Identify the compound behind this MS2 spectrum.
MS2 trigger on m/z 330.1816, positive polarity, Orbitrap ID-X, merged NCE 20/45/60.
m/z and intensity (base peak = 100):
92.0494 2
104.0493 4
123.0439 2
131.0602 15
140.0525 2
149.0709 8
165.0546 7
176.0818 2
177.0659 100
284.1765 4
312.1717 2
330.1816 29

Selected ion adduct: [M+H]+
Neutral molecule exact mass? 329.1739
Which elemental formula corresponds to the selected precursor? C18H24N3O3+
Major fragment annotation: 284.1765 C17H22N3O+, 165.0546 C9H9O3+, 131.0602 C8H7N2+, 104.0493 C7H6N+
Which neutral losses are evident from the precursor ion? CH2O2 (formic acid (or H2O + CO)) to 284.1765
From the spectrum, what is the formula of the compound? C18H23N3O3
Structure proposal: Cc1cccc2nc(C(=O)N3CCCC(C(C)(C)C(=O)O)C3)cn12
